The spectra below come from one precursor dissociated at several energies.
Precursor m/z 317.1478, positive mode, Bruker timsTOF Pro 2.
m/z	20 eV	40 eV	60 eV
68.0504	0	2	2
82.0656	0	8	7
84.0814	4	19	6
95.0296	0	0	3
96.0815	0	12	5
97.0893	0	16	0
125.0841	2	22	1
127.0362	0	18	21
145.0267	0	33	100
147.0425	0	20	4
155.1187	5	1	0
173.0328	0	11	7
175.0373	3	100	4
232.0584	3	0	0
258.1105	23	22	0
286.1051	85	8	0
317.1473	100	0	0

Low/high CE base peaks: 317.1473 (C15H20F3N2O2+) / 145.0267 (C7H4F3+).
- Which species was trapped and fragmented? [M+H]+
- Peak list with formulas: 286.1051 C14H15F3NO2+; 258.1105 C13H15F3NO+; 175.0373 C8H6F3O+; 147.0425 C7H6F3+; 145.0267 C7H4F3+; 125.0841 C7H11NO+; 97.0893 C6H11N+; 96.0815 C6H10N+
- What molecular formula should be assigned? C15H19F3N2O2
- Putative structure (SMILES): CNC1CCCN(C(=O)COc2ccc(C(F)(F)F)cc2)C1
